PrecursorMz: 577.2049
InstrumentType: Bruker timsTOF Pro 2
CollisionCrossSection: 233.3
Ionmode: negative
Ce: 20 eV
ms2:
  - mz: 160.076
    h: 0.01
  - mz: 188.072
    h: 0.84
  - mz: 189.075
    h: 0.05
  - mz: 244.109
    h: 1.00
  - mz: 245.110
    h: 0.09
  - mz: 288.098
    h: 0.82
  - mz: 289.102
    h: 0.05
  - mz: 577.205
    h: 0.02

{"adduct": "[2M-H]-", "formula": "C14H15N3O4", "precursor_ion": "C28H29N6O8-", "fragments": "288.098 C14H14N3O4-; 244.109 C13H14N3O2-; 188.072 C11H10NO2-", "rdbe": "9", "groups": "carboxylic acid; amide; benzene ring", "smiles": "OC(=O)Cc1cccc(NC(=O)CCc2nc(C)no2)c1", "name": "2-{3-[3-(3-methyl-1,2,4-oxadiazol-5-yl)propanamido]phenyl}acetic acid"}
